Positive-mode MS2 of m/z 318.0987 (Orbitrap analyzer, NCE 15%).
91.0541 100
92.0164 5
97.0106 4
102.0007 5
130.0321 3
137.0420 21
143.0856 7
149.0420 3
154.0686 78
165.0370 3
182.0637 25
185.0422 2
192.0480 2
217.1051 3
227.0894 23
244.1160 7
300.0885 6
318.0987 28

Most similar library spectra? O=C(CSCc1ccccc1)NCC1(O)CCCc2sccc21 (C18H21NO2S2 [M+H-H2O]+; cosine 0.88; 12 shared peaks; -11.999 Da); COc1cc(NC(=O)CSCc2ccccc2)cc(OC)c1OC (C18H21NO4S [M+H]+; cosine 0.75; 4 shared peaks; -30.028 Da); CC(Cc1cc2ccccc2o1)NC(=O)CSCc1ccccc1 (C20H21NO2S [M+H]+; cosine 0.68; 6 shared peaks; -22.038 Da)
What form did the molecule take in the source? [M+H]+
Candidate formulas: C10H16F4N3O2P (-0.6 ppm), C9H12F5N5O2 (+1.0 ppm), C11H18F3NO4S (+1.8 ppm), C17H19NOS2 (+1.9 ppm), C10H17F2NO8 (-2.5 ppm); 26 CHNOPSFCl formulas within 5 ppm
Formula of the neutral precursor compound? C17H19NOS2
What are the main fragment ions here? 300.0885 C17H18NS2+, 182.0637 C9H12NOS+, 154.0686 C8H12NS+, 137.0420 C8H9S+, 91.0541 C7H7+
Rings/DBs: 9
Elucidated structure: c1(C2(CNC(=O)CSCc3ccccc3)CC2)ccsc1
